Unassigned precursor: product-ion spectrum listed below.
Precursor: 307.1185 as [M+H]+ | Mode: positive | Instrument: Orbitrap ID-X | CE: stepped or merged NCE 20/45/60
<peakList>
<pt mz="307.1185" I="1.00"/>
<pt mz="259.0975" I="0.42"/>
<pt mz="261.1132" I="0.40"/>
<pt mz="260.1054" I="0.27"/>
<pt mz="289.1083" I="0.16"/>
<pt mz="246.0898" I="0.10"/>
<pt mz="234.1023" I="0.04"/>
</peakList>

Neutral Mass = 306.1117
Formula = C17H14N4O2
Smiles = Cc1ccc(C(=O)O)cc1Nc1nccc(-c2cccnc2)n1
